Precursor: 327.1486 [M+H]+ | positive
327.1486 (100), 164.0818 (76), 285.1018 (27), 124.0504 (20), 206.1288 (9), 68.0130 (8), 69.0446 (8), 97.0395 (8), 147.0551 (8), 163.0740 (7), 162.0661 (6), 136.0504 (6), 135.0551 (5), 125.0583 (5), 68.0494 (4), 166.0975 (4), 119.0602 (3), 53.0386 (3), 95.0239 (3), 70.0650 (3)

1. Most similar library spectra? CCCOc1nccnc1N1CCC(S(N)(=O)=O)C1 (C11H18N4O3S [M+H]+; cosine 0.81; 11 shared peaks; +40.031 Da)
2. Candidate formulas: C14H22N4O3S (+0.2 ppm), C12H16F2N8O (-0.6 ppm), C13H26O7S (+4.3 ppm), C11H20F6N2O2 (-4.8 ppm), C12H27N2O4PS (-4.9 ppm); 21 CHNOPSFCl formulas within 5 ppm
3. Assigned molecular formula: C14H22N4O3S
4. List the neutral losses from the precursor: C3H6 (propene) to 285.1018
5. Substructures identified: sulfonamide; pyrrolidine
6. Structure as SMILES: N(C1CCN(c2nccnc2OCCC)C1)S(=O)(=O)C1CC1
7. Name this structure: N-[1-(3-PROPOXYPYRAZIN-2-YL)PYRROLIDIN-3-YL]CYCLOPROPANESULFONAMIDE
8. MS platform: Orbitrap ID-X, MSn scans merged into one pseudo-MS2
9. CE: NCE 20/40/45/60 merged
